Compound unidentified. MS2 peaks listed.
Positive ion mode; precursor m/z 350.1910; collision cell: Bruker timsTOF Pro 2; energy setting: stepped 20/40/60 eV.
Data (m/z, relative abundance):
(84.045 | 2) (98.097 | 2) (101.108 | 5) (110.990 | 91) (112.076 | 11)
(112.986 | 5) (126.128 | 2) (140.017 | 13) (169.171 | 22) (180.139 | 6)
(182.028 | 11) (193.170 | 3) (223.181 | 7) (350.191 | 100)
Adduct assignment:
[M+H]+
Annotate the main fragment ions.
182.028 C8H8NO2S+, 169.171 C10H21N2+, 140.017 C6H6NOS+, 112.076 C6H10NO+, 110.990 C5H3OS+
Interpret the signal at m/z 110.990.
C5H3OS+
So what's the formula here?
C18H27N3O2S
Unsaturation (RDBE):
7
Which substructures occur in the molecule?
amide; tertiary amine; thiophene
Compound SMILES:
O=C(NCCC(=O)N1CCCN(CC2CCC2)CC1)c1cccs1
Compound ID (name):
N-{3-[4-(cyclobutylmethyl)-1,4-diazepan-1-yl]-3-oxopropyl}thiophene-2-carboxamide
